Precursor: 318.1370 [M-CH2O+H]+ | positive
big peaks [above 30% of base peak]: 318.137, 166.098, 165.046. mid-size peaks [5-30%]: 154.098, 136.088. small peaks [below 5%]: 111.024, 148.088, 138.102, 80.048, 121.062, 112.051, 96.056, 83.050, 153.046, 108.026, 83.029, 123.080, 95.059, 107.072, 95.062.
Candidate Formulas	C14H20F3N5S (+3.3 ppm), C16H21N5O2S (-3.8 ppm), C12H22F4N3O2P (+4.9 ppm); 64 CHNOPSFCl formulas within 10 ppm
Formula	C16H21N5O2S
Precursor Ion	C15H20N5OS+
Smiles	CCOc1cc(C)nc(N2CCN(C(=O)c3cnc(C)s3)CC2)n1
Instrument	Bruker timsTOF Pro 2
Collision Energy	stepped 20/40/60 eV
Ccs	169.0
